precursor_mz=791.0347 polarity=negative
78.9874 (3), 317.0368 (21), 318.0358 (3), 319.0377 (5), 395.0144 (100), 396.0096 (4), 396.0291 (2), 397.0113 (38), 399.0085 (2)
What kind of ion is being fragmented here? [2M-H]-
Best-fit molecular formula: C13H17ClN2O6S2
What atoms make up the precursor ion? C26H33Cl2N4O12S4-
IHD? 6
What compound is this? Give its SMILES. CS(=O)(=O)N(CC(=O)O)CC1CN(C(=O)c2ccc(Cl)s2)CCO1
MS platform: Bruker timsTOF Pro 2
Energy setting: 40 eV
Collision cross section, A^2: 256.8
